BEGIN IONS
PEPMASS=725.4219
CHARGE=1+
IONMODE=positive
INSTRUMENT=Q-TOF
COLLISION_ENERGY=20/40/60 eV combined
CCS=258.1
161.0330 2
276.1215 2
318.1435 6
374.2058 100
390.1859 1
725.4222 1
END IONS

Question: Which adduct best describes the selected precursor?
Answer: [2M+Na]+
Question: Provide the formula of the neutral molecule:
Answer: C18H29N3O4
Question: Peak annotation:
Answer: 374.2058 C18H29N3NaO4+, 318.1435 C14H21N3NaO4+
Question: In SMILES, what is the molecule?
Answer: C1(CCC(=O)O)CCCN(C(=O)CCCc2nc(C(C)(C)C)no2)C1
